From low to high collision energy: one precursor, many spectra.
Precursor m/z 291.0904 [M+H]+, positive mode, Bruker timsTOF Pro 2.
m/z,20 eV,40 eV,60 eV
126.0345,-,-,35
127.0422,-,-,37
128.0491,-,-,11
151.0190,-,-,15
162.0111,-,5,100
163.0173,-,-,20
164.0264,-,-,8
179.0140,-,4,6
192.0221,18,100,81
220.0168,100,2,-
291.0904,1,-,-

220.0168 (C11H7ClNO2+) is most intense at low collision energy but is overtaken by 162.0111 (C9H5ClN+) at high collision energy.
Main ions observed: 220.0168 C11H7ClNO2+; 192.0221 C10H7ClNO+; 162.0111 C9H5ClN+; 127.0422 C9H5N+; 126.0345 C9H4N+. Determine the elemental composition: C15H15ClN2O2. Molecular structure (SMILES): O=C(COc1ccc(Cl)c2cccnc12)N1CCCC1.
